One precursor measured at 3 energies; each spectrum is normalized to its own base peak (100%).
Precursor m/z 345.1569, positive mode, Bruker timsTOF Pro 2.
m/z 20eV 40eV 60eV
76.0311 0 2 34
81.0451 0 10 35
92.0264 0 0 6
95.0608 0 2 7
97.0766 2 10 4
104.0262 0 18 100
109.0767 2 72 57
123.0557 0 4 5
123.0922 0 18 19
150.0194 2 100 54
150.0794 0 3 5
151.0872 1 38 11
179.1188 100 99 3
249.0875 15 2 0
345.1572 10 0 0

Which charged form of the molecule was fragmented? [M+H]+. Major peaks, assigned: 249.0875 C12H13N2O4+; 179.1188 C10H15N2O+; 151.0872 C8H11N2O+; 150.0194 C7H4NO3+; 123.0922 C7H11N2+; 109.0767 C6H9N2+; 97.0766 C5H9N2+; 81.0451 C4H5N2+. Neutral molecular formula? C17H20N4O4. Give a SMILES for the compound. CCn1cc(C2OCCCC2NC(=O)c2cccc([N+](=O)[O-])c2)cn1.
